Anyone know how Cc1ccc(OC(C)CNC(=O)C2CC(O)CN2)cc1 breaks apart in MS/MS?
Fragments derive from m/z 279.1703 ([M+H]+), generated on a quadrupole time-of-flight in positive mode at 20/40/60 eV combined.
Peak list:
68.0497 9 C4H6N+
86.0604 100 C4H8NO+
166.1231 42 C10H16NO+
171.1134 6 C8H15N2O2+
279.1712 39 C15H23N2O3+
CCS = 165.4
